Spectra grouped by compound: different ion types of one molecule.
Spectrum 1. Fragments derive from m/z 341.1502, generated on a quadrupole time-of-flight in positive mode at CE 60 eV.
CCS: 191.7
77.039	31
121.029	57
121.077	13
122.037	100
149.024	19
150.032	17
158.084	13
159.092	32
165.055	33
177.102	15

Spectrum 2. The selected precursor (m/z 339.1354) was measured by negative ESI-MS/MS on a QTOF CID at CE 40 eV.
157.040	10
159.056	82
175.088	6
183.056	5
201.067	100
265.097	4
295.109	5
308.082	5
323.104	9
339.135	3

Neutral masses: 340.1429 from 341.1502 as [M+H]+, 340.1427 from 339.1354 as [M-H]-.
FORMULA: C19H20N2O4
FRAGMENTS: from the [M+H]+ precursor, 165.055 C9H9O3+, 159.092 C10H11N2+, 122.037 C7H6O2+, 121.029 C7H5O2+, 77.039 C6H5+
SMILES: COc1cccc(C(=O)Nc2ccc3c(c2)CCCC(=O)N3)c1OC
